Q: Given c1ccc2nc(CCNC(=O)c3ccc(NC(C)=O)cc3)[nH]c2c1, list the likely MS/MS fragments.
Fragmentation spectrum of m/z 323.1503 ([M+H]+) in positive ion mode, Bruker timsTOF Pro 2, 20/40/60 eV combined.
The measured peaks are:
92.0500 225
120.0449 593
121.0290 65
145.0767 999
162.0556 338
305.1407 32
323.1511 405
Collision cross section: 184.9
